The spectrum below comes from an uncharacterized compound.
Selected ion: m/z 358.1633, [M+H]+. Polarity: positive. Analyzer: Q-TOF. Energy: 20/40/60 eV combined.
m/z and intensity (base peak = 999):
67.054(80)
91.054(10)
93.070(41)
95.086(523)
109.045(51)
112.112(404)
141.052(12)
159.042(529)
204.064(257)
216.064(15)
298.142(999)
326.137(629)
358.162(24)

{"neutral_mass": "357.1552", "precursor_ion": "C18H23F3NO3+", "fragments": "326.137 C17H19F3NO2+; 298.142 C16H19F3NO+; 204.064 C9H9F3NO+; 159.042 C8H6F3+; 112.112 C7H14N+; 109.045 C7H6F+; 95.086 C7H11+; 67.054 C5H7+", "neutral_losses": "CH4O (methanol) to 326.137", "formula": "C18H22F3NO3", "rdbe": "7", "groups": "ester; amide; methoxy; benzene ring; trifluoromethyl", "smiles": "COC(=O)C1(CNC(=O)Cc2ccc(C(F)(F)F)cc2)CCCCC1", "name": "methyl 1-({2-[4-(trifluoromethyl)phenyl]acetamido}methyl)cyclohexane-1-carboxylate"}
